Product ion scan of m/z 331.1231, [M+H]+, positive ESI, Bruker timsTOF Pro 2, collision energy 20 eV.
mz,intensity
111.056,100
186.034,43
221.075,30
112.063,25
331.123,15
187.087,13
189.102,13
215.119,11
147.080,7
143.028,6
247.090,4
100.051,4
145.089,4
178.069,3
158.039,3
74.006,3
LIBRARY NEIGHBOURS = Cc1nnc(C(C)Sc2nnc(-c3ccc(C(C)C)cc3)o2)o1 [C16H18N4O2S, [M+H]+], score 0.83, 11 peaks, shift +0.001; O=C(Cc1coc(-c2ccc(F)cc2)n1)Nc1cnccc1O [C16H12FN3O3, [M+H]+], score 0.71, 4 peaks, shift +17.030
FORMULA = C16H18N4O2S
GROUPS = thioether; benzene ring
SMILES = Cc1cc(C)c(-c2nnc(SC(C)c3nnc(C)o3)o2)c(C)c1
